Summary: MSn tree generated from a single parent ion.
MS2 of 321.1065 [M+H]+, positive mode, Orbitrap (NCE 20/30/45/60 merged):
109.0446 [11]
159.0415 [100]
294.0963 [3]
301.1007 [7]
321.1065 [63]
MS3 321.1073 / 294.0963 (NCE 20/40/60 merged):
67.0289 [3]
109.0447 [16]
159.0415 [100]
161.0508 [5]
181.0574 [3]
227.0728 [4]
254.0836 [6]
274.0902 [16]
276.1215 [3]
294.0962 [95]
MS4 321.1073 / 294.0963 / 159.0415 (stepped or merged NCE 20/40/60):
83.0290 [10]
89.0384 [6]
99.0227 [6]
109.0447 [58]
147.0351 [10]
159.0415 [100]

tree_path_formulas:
C14H12F3N6+, minus CHN gives C13H11F3N5+, minus C5H5N5 gives C8H6F3+
FORMULA: C14H11F3N6
SMILES: FC(F)(F)c1cccc(CNc2cc(-n3cncn3)ncn2)c1
NAME: 6-(1H-1,2,4-triazol-1-yl)-N-{[3-(trifluoromethyl)phenyl]methyl}pyrimidin-4-amine
